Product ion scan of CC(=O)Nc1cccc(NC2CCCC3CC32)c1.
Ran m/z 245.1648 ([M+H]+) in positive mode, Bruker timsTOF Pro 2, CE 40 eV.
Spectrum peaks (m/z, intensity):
strong (>30%): 92.050 95.086 109.077
medium (5-30%): 67.055 77.039 93.070 110.060 121.076 151.088 163.087 203.155
weak (<5%): 93.057
CCS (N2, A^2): 225.9
